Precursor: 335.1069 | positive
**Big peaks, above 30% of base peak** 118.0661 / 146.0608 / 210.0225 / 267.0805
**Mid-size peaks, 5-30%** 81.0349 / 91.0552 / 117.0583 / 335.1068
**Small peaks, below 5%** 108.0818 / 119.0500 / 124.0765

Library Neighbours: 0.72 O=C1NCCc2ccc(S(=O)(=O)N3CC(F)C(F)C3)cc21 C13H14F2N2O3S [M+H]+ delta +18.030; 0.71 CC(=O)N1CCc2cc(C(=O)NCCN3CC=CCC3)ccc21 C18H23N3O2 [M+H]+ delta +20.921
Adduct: [M+H]+
Neutral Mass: 334.0987
Candidate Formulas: C16H18N2O4S (+2.7 ppm), C13H22ClF3O2S (+4.5 ppm), C15H21Cl2FN2O (-5.6 ppm); 90 CHNOPSFCl formulas within 10 ppm
Formula: C16H18N2O4S
Fragments: 267.0805 C12H15N2O3S+; 210.0225 C9H8NO3S+; 146.0608 C9H8NO+
Diagnostic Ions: 91.0552 = benzyl/tropylium
Name: N-ethyl-N-[(furan-3-yl)methyl]-1-oxo-1,2,3,4-tetrahydroisoquinoline-7-sulfonamide
Smiles: CCN(Cc1ccoc1)S(=O)(=O)c1ccc2c(c1)C(=O)NCC2
Instrument: Bruker timsTOF Pro 2
Collision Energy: stepped 20/40/60 eV
Ccs: 193.1
